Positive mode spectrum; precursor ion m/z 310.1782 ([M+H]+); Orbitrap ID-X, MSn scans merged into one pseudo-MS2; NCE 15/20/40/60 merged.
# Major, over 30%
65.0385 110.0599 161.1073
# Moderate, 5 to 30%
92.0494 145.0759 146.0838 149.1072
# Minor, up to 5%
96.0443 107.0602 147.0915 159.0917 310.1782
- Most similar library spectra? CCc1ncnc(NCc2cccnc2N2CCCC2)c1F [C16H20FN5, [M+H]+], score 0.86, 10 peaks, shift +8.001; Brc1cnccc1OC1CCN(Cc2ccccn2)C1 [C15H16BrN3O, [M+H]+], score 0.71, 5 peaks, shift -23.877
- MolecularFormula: C16H19N7
- Assign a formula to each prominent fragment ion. 161.1073 C10H13N2+; 159.0917 C10H11N2+; 149.1072 C9H13N2+; 147.0915 C9H11N2+; 146.0838 C9H10N2+; 145.0759 C9H9N2+; 107.0602 C6H7N2+; 92.0494 C6H6N+
- Neutral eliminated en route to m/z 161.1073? C6H7N5
- Annotation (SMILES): C1CCCN1c1ncccc1CNc1ncnc2c1ncn2C
